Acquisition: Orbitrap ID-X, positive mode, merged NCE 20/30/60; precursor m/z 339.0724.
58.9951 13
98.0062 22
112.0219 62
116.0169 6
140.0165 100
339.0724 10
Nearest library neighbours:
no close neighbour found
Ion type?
[M+H]+
Elemental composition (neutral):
C14H12F2N4O2S
Can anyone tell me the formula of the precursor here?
C14H13F2N4O2S+
Main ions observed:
112.0219 C5H6NS+; 98.0062 C4H4NS+
Compound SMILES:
FC(F)COc1ncccc1-c1noc(CCc2nccs2)n1
